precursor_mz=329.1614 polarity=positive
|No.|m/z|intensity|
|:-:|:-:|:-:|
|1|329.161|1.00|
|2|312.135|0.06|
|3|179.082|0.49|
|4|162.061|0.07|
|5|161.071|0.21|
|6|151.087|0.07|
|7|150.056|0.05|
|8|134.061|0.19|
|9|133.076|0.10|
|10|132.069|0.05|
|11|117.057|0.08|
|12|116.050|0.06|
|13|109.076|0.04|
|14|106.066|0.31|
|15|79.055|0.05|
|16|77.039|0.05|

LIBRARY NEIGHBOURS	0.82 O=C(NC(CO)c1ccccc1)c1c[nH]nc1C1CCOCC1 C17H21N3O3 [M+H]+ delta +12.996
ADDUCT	[M+H]+
FORMULA	C17H20N4O3
FRAGMENTS	312.135 C17H18N3O3+; 179.082 C9H11N2O2+; 161.071 C9H9N2O+; 151.087 C8H11N2O+; 134.061 C8H8NO+; 133.076 C8H9N2+; 117.057 C8H7N+; 106.066 C7H8N+
SMILES	CC(=O)Nc1cccc(NC(=O)c2ncoc2C2CCNCC2)c1
INSTRUMENT	Bruker timsTOF Pro 2
COLLISION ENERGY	stepped 20/40/60 eV
CCS	175.2
